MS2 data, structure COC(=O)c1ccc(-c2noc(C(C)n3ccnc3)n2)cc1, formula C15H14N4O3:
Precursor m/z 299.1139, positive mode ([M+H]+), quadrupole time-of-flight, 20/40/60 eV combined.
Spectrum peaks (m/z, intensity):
69.0451 178 C3H5N2+
75.0232 171 C6H3+
77.0389 120 C6H5+
92.0259 36
95.0607 311 C5H7N2+
103.0182 235 C7H3O+
119.0131 190 C7H3O2+
120.0207 151
135.0445 189 C8H7O2+
145.0401 48 C8H5N2O+
147.0555 48 C8H7N2O+
162.0552 33
203.0451 58 C10H7N2O3+
203.0820 713 C11H11N2O2+
299.1144 999 C15H15N4O3+
CCS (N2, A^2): 180.4
